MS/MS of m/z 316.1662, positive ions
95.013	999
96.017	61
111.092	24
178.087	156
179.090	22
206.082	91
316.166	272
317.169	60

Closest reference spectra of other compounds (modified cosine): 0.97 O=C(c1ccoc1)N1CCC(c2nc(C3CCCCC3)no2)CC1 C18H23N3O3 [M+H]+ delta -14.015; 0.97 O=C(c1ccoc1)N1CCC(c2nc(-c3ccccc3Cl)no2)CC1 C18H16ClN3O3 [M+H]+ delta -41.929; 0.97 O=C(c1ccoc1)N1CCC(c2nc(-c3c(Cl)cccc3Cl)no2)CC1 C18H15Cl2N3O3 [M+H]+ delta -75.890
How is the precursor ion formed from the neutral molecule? [M+H]+
Chemical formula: C17H21N3O3
Q: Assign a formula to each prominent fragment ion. 178.087 C10H12NO2+; 95.013 C5H3O2+
Precursor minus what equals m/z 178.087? C7H10N2O
Can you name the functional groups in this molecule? amide; piperidine; furan
Structure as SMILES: CC(c1noc(C2CCN(C(=O)c3ccoc3)CC2)n1)C1CC1
Instrument: Bruker timsTOF Pro 2
Which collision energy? 20/40/60 eV combined
Collision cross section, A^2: 177.1
